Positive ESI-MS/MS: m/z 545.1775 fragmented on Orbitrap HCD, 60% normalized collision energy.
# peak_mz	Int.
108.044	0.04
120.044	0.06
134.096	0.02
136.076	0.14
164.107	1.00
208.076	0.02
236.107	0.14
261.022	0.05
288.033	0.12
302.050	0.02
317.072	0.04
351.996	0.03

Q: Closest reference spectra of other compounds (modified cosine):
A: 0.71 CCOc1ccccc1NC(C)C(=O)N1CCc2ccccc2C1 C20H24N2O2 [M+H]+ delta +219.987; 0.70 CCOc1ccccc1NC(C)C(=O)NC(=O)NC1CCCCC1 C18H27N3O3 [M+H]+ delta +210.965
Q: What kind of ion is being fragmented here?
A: [M+H]+
Q: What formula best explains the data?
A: C27H33N2O6S2+
Q: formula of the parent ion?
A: C27H33N2O6S2+
Q: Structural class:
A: Benzene and substituted derivatives / Diphenylmethanes
Q: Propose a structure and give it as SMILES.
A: CCN(CC)c1ccc(C(=C2C=CC(=[N+](CC)CC)C=C2)c2cc(S(=O)(=O)O)ccc2S(=O)(=O)O)cc1
